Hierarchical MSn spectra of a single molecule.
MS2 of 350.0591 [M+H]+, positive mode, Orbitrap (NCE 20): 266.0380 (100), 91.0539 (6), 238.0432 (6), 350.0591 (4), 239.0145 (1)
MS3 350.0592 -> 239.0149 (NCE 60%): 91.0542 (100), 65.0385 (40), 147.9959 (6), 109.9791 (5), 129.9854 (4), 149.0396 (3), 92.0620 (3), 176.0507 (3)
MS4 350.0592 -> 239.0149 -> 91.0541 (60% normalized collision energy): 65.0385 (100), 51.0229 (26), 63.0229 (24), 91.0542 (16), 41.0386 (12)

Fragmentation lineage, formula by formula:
C17H14ClFNO4+ -(C3H10ClNO)-> C14H4FO3+
1. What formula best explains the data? C17H13ClFNO4
2. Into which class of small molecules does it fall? 2-phenoxypropionic acid esters
3. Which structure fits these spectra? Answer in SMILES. n1cc(Cl)cc(F)c1Oc1ccc(OC(C)C(=O)OCC#C)cc1
4. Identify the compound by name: Clodinafop-Propargyl
